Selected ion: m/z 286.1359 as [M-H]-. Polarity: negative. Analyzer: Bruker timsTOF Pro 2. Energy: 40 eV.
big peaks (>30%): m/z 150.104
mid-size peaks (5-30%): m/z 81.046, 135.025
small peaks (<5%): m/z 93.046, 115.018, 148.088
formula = C16H18FN3O
smiles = C1(c2ccn[nH]2)CCCN(C(=O)Cc2cccc(F)c2)C1
